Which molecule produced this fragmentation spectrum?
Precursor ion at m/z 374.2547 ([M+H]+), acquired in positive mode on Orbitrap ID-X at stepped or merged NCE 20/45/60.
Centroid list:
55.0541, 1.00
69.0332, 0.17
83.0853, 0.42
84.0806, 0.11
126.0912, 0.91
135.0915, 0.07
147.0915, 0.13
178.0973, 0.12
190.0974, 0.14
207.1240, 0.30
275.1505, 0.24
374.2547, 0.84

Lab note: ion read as [M+H]+, so M = 374.2547 - 1.0073 = 373.2474 Da.
At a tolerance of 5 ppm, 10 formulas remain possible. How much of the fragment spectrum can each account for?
C20H39NOS2 +0.3 ppm, 72%
C20H31N5O2 -0.9 ppm, 100%
C15H32ClN9 +1.3 ppm, 57%
C19H35NO6 +2.6 ppm, 72%
C17H32FN5O3 -4.0 ppm, 74%
The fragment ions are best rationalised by C20H31N5O2 (delta -0.9 ppm, RDBE 8).
How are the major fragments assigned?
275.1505 C14H19N4O2+, loss of C6H13N
207.1240 C10H15N4O+, loss of C10H17NO
126.0912 C7H12NO+, loss of C13H20N4O
83.0853 C6H11+, loss of C14H21N5O2
55.0541 C4H7+, loss of C16H25N5O2
So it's C1C(c2cncn2C)C(CNC(=O)C2CC2)CN1C(=O)N1CCC(C)CC1, which fits C20H31N5O2.
